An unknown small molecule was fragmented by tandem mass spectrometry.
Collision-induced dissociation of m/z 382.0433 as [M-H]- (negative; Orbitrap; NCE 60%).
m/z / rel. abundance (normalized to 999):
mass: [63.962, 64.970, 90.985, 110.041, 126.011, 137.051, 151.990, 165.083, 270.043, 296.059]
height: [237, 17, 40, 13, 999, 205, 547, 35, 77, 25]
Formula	C16H15ClFN3O3S
Smiles	O=C(Cc1ccc(Cl)cn1)Nc1cc(N2CCCS2(=O)=O)ccc1F
